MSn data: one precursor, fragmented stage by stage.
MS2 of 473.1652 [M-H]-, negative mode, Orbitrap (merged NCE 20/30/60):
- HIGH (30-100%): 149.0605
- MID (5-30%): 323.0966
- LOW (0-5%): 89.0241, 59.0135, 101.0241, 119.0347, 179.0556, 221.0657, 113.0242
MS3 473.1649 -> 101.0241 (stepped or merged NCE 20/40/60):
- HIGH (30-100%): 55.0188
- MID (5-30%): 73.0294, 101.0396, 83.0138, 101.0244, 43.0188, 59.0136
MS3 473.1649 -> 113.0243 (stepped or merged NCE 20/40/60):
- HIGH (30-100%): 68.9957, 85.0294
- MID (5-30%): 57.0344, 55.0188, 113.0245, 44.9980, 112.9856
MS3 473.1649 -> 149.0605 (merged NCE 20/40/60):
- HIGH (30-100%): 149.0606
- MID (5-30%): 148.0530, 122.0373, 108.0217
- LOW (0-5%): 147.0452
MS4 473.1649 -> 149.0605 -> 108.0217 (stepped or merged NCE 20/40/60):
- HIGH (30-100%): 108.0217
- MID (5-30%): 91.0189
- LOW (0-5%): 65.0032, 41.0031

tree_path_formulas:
C21H29O12- -(C17H24O9)-> C4H5O3-
C21H29O12- -(C16H24O9)-> C5H5O3-
C21H29O12- -(C12H20O10)-> C9H9O2- -(C3H5)-> C6H4O2-
{"formula": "C21H30O12", "class": "Carbohydrates and carbohydrate conjugates", "smiles": "C=CCc1ccc(OC2OC(COC3OC(CO)C(O)C(O)C3O)C(O)C(O)C2O)c(O)c1"}
